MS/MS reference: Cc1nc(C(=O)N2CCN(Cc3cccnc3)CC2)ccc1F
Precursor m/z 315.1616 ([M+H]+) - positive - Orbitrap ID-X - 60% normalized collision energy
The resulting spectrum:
strong (>30%): 94.0647 92.0491 128.0503
medium (5-30%): 84.0678 65.0382 156.0453 93.0570 137.0508
